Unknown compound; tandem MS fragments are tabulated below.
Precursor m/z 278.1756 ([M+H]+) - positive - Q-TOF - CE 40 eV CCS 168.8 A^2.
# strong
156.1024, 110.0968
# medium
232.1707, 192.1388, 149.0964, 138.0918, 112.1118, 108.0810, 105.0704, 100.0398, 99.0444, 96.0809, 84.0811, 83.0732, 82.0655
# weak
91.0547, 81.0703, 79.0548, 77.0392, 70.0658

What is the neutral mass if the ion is [M+H]+? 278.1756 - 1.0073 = 277.1683 Da.
8 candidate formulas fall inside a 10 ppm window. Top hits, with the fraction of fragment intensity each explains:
C16H23NO3 +1.9 ppm, 100%
C13H24FNO4 -2.2 ppm, 85%
C10H24N5O2P +5.6 ppm, 89%
C9H20FN7O2 +7.5 ppm, 92%
C16H23NO3 accounts for the largest share of fragment intensity and is selected (+1.9 ppm, RDBE 6).
Fragment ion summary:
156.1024 C8H14NO2+, loss of C8H10O
110.0968 C7H12N+, loss of C9H12O3
105.0704 C8H9+, loss of C8H15NO3
96.0809 C6H10N+, loss of C10H14O3
84.0811 C5H10N+, loss of C11H14O3; tetrahydropyridinium (piperidine type)
83.0732 C5H9N+, loss of C11H15O3
82.0655 C5H8N+, loss of C11H16O3
Parts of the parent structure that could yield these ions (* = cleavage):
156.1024 *CCN1CCCC(C(=O)O)C1
110.0968 *CCN1CCCC(*)C1
105.0704 *c1cc(C)ccc1C
96.0809 *CN1CCCC(*)C1
The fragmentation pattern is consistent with Cc1ccc(C)c(OCCN2CCCC(C(=O)O)C2)c1, formula C16H23NO3.
